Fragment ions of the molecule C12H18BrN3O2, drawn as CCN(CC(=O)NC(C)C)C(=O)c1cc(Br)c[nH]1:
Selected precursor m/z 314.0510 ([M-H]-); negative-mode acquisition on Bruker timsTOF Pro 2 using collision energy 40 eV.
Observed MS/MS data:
ion 78.919: 66 [Br-]
ion 102.057: 25
ion 143.119: 31 [C7H15N2O-]
ion 143.945: 95 [C4H3BrN-]
ion 168.941: 6 [C5H2BrN2-]
ion 170.933: 26 [C5H2BrNO-]
ion 181.948: 2 [C6H3BrN2-]
ion 200.966: 14 [C6H6BrN2O-]
ion 214.983: 8 [C7H8BrN2O-]
ion 225.939: 60 [C7H3BrN2O2-]
ion 228.998: 100 [C8H10BrN2O-]
ion 230.007: 3 [C8H11BrN2O-]
Collision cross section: 163.5
